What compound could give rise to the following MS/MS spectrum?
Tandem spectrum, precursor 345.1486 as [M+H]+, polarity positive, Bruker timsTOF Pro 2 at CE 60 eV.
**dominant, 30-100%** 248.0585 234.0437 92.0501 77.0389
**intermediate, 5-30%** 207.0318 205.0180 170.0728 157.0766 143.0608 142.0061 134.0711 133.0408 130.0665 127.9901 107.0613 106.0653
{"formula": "C18H21ClN4O", "smiles": "O=c1c(Cl)c(N2CCN(CC3CC3)CC2)cnn1-c1ccccc1", "name": "4-chloro-5-[4-(cyclopropylmethyl)piperazin-1-yl]-2-phenyl-2,3-dihydropyridazin-3-one"}
